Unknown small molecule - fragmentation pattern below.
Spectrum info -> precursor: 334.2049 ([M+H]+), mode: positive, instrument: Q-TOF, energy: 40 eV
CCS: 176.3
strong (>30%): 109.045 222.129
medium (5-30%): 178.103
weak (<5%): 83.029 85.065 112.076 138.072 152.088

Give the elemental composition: C17H24FN5O
Canonical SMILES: C1COC(CN(Cc2cccc(F)c2)Cc2nnnn2C(C)C)C1
